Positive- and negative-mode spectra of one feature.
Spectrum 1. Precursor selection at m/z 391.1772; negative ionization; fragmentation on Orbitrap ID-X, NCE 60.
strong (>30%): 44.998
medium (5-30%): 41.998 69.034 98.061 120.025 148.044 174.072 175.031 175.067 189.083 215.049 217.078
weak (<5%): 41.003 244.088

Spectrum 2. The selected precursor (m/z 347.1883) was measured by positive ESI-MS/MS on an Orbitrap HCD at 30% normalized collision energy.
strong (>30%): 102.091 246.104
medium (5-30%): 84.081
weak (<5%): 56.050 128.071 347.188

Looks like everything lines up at 346.1790 from 391.1772 as [M+HCOO]-; 346.1810 from 347.1883 as [M+H]+ neutral.
FORMULA	C18H23FN4O2
FRAGMENTS	from the [M+HCOO]- precursor, 189.083 C11H10FN2-, 174.072 C11H9FN-, 98.061 C5H8NO-, 69.034 C4H5O-, 41.998 CNO-
SMILES	CCCc1c(NC(=O)N2CCC(O)CC2)cnn1-c1cccc(F)c1
